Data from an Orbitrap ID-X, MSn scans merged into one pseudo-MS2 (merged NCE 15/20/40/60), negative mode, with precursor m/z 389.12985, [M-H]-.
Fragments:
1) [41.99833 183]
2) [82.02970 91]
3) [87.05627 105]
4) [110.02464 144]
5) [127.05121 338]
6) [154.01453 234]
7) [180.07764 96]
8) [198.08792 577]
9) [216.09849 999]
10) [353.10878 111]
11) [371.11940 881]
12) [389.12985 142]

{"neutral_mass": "390.1387", "formula": "C14H22N4O9", "neutral_losses": "H2O (water) to 371.11940, H4O2 (two waters) to 353.10878", "diagnostic_ions": "41.99833 = cyanate", "smiles": "C(CC(=O)O)(NC(=O)C(CCC(=O)O)NC(=O)C(C)N)C(=O)NCC(=O)O", "name": "Epitalon"}
